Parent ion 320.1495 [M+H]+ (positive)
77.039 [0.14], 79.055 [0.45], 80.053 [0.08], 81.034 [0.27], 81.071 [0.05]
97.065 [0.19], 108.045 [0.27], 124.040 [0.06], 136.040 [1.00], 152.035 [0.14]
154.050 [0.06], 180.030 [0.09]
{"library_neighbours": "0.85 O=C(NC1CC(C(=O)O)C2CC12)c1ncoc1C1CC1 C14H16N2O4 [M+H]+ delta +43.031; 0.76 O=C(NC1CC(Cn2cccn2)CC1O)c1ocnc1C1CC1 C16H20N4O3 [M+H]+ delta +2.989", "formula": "C17H21NO5", "fragments": "136.040 C7H6NO2+, 81.034 C5H5O+, 79.055 C6H7+", "diagnostic_ions": "77.039 = phenyl", "name": "3-{7-oxabicyclo[2.2.1]heptane-2-amido}-4-(propan-2-yloxy)benzoic acid", "smiles": "CC(C)Oc1ccc(C(=O)O)cc1NC(=O)C1CC2CCC1O2", "instrument": "Bruker timsTOF Pro 2", "collision_energy": "40 eV", "ccs": "178.3"}
